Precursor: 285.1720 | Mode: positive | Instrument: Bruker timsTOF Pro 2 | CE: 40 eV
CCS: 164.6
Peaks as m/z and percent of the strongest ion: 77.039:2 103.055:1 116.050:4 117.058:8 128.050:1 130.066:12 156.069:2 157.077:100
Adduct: [M+H]+
Formula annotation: C16H20N4O
Which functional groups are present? lactam, tertiary amine, benzene ring, pyrazole
What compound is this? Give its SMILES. CN1CCCN(Cc2ccn(-c3ccccc3)n2)CC1=O
